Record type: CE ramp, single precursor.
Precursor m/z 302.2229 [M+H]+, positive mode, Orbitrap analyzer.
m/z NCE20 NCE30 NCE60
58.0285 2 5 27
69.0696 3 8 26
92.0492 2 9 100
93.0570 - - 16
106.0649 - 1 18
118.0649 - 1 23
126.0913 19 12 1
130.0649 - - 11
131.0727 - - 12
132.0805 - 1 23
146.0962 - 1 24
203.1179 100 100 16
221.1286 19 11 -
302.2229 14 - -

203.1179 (C12H15N2O+) rules the low-energy spectrum, and 92.0492 (C6H6N+) rules the high-energy one.
FORMULA	C18H27N3O
SMILES	CN(C(=O)N1CCC(Cc2cccnc2)CC1)C1CCCC1
NAME	N-cyclopentyl-N-methyl-4-[(pyridin-3-yl)methyl]piperidine-1-carboxamide
